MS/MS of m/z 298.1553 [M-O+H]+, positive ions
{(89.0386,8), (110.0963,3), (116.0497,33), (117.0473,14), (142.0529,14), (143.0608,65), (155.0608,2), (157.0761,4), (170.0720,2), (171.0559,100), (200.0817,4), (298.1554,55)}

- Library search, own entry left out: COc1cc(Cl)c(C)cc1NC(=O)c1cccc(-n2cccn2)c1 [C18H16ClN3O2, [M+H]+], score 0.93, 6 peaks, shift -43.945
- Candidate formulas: C17H19N3O3 (+0.9 ppm), C15H16FN7 (-7.0 ppm), C13H25ClFNO4 (-8.5 ppm), C14H23N3O3S (-9.8 ppm); 35 CHNOPSFCl formulas within 10 ppm
- So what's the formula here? C17H19N3O3
- Give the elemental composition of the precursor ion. C17H20N3O2+
- Assigned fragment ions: 171.0559 C10H7N2O+, 143.0608 C9H7N2+, 142.0529 C9H6N2+, 116.0497 C8H6N+, 89.0386 C7H5+
- SMILES: O=C(OCCN1CCCCC1=O)c1ccc(-n2ccnc2)cc1
- Instrument: Bruker timsTOF Pro 2
- Collision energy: 20/40/60 eV combined
- CCS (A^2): 168.3
